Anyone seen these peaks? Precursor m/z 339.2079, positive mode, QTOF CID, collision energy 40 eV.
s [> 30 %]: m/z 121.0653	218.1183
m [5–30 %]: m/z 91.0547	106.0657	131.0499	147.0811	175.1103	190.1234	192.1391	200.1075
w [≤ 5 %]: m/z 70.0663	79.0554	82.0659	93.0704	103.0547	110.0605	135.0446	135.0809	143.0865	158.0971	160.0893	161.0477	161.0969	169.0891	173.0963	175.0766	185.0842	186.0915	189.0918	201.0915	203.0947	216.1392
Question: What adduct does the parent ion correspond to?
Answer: [M+H]+
Question: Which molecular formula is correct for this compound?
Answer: C21H26N2O2
Question: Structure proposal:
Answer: COc1ccccc1CC1CCCN1C(=O)CC(N)c1ccccc1
